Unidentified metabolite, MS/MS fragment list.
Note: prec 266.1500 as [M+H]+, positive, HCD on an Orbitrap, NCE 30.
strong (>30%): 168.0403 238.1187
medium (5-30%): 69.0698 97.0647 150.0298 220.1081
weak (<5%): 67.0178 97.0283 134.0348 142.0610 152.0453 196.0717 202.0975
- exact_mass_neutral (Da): 265.1426
- Annotate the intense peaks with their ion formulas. 238.1187 C11H16N3O3+, 220.1081 C11H14N3O2+, 168.0403 C6H6N3O3+, 150.0298 C6H4N3O2+, 69.0698 C5H9+
- Based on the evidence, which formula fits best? C13H19N3O3
- Structure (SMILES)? CCOC(=O)c1[nH]nc(NC(=O)C(C)C2CC2)c1C
